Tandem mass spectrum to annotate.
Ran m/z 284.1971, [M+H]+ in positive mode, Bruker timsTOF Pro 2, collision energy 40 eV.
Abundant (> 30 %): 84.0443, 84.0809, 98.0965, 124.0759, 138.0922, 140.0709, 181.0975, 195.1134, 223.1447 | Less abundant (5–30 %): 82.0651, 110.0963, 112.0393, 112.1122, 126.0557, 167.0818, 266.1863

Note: [M+H]+ assumed; M = 284.1971 - 1.0073 = 283.1898 Da.
There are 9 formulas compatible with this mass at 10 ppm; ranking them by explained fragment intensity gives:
C14H25N3O3 +0.8 ppm, 100%
C8H26N7O2P +4.5 ppm, 48%
C9H26ClN7O +3.8 ppm, 43%
C12H22FN7 -7.9 ppm, 25%
C12H24F3N3O +9.5 ppm, 22%
Looks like C14H25N3O3 is the answer: fragments fit, +0.8 ppm, RDBE 4.
What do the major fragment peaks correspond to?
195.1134 C10H15N2O2+, loss of C4H11NO
181.0975 C9H13N2O2+, loss of C5H13NO
140.0709 C7H10NO2+, loss of C7H16N2O
138.0922 C8H12NO+, loss of C6H14N2O2
124.0759 C7H10NO+, loss of C7H16N2O2
98.0965 C6H12N+, loss of C8H14N2O3
84.0443 C4H6NO+, loss of C10H20N2O2
Substructure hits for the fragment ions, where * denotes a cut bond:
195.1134 *CCCN(CC*)C(=O)C1CNC(=O)C1
84.0443 *C1CNC(=O)C1
Pretty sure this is CC(C)(O)CN1CCCN(C(=O)C2CNC(=O)C2)CC1 - formula checks out as C14H25N3O3.
